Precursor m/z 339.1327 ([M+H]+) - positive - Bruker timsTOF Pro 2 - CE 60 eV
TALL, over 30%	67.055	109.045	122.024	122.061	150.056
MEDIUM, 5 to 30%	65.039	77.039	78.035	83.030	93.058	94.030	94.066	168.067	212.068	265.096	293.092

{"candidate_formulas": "C11H22N4O6S (-1.7 ppm), C11H19F5N2O4 (-3.2 ppm), C17H17F3N2O2 (+3.6 ppm); 68 CHNOPSFCl formulas within 10 ppm", "formula": "C17H17F3N2O2", "fragments": "150.056 C8H8NO2+; 122.024 C6H4NO2+; 94.066 C6H8N+", "groups": "amide; benzene ring; trifluoromethyl", "smiles": "O=C(Nc1ccc(CCC(F)(F)F)cc1)c1coc(C2CCC2)n1"}
